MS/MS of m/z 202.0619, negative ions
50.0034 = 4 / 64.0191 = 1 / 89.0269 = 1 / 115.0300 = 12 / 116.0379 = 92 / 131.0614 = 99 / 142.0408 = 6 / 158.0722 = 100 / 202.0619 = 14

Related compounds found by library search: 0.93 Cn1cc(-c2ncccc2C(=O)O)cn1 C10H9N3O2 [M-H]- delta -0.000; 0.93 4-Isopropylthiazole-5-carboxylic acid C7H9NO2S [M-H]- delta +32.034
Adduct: [M-H]-
Monoisotopic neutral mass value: 203.0695
What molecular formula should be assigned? C10H9N3O2
Determine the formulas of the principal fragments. 158.0722 C9H8N3-, 142.0408 C8H4N3-, 50.0034 C3N-
Sum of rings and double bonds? 8
Canonical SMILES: Cn1cc(-c2cncc(C(=O)O)c2)cn1
Instrument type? Orbitrap ID-X, MSn scans merged into one pseudo-MS2
Which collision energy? stepped or merged NCE 20/30/40/60
